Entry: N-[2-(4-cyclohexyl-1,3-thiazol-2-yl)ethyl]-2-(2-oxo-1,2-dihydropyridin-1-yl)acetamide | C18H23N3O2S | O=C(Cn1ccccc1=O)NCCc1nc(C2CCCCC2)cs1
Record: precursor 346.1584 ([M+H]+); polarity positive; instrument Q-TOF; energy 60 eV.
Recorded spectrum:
Low, up to 5%: 124.022 112.022 | Mid, 5 to 30%: 78.035 136.040 182.101 | High, over 30%: 80.050 108.045 194.100
Collision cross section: 178.0
